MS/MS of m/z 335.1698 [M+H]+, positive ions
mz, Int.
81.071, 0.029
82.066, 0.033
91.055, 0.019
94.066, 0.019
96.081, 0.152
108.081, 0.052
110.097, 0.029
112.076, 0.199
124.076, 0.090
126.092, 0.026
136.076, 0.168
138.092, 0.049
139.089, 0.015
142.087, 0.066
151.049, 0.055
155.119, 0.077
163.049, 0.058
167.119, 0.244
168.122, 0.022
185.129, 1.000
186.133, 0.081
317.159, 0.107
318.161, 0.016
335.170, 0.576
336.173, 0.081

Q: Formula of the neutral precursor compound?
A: C14H21F3N4O2
Q: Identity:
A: 2-(3-hydroxy-1-{[1-(2,2,2-trifluoroethyl)-1H-imidazol-2-yl]methyl}piperidin-3-yl)-N-methylacetamide
Q: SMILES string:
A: CNC(=O)CC1(O)CCCN(Cc2nccn2CC(F)(F)F)C1
Q: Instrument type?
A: Bruker timsTOF Pro 2
Q: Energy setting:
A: 20/40/60 eV combined
Q: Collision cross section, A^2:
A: 169.8
